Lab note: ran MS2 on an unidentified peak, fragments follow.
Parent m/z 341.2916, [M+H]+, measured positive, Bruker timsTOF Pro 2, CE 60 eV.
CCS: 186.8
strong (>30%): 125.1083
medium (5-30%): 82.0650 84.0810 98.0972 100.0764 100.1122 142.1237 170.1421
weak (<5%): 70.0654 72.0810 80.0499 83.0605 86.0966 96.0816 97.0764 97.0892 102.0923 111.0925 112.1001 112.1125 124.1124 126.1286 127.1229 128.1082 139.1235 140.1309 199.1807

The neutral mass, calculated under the [M+H]+ assumption, is 341.2916 - 1.0073 = 340.2843 Da.
5 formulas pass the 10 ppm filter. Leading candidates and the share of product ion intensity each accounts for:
C18H36N4O2 +1.5 ppm, 100%
C11H33FN10O +6.0 ppm, 5%
C14H32N10 +9.4 ppm, 93%
C18H36N4O2 explains m/z 142.1237 as C8H16NO+, a fragment for which C14H32N10 has no subformula.
Looks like C18H36N4O2 is the answer: fragments fit, +1.5 ppm, RDBE 3.
Fragment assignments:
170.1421 C9H18N2O+, loss of C9H19N2O
142.1237 C8H16NO+, loss of C10H21N3O
125.1083 C7H13N2+, loss of C11H24N2O2
84.0810 C5H10N+, loss of C13H27N3O2
82.0650 C5H8N+, loss of C13H29N3O2
The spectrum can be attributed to 2-[3-ethyl-4-(2-hydroxypropyl)piperazin-1-yl]-1-(4-ethylpiperazin-1-yl)propan-1-one, C18H36N4O2, CCC1CN(C(C)C(=O)N2CCN(CC)CC2)CCN1CC(C)O.
